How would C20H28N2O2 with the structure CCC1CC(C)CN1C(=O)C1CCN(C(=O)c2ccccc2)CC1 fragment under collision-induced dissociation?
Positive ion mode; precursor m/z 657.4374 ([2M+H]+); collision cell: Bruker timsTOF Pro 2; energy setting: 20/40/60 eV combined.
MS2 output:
mz: 105.0340 114.1275 188.1070 216.1016 223.1819 329.2223
int: 203 66 80 58 21 999
